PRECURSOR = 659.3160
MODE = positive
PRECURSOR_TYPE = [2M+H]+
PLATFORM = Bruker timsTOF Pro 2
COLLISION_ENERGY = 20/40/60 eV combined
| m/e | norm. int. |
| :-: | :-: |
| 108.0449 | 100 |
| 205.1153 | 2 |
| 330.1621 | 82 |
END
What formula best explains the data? C18H20FN3O2. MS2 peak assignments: 108.0449 C6H6NO+. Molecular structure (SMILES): c1c[nH]c(C)c1C(=O)NC1CCN(C(=O)c2ccccc2F)CC1. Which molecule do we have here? N-[1-(2-fluorobenzoyl)piperidin-4-yl]-2-methyl-1H-pyrrole-3-carboxamide.
